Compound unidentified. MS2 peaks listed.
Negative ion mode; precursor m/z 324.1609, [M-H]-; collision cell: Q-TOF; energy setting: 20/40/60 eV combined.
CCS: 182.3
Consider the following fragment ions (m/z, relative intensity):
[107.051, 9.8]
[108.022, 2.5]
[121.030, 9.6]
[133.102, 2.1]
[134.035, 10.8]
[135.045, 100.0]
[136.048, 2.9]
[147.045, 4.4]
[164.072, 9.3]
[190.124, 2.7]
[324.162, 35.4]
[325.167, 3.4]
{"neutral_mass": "325.1678", "precursor_ion": "C20H22NO3-", "fragments": "164.072 C9H10NO2-, 147.045 C9H7O2-, 135.045 C8H7O2-, 121.030 C7H5O2-, 107.051 C7H7O-", "formula": "C20H23NO3", "rdbe": "10", "groups": "amide, phenol, benzene ring", "smiles": "C(CCC)(C(=O)N1CCOc2ccc(O)cc2C1)c1ccccc1"}
